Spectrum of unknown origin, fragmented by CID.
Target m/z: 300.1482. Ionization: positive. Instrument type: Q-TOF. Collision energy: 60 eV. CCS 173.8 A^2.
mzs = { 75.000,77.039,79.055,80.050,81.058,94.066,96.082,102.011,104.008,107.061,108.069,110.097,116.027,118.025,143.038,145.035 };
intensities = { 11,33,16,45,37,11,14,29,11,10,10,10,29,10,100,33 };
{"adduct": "[M+H]+", "neutral_mass": "299.1401", "formula": "C14H22ClN3O2", "rdbe": "5", "groups": "amide; methoxy; piperidine; pyrazole; aryl chloride", "smiles": "COCC1CCN(C(=O)Cn2nc(C)c(Cl)c2C)CC1"}
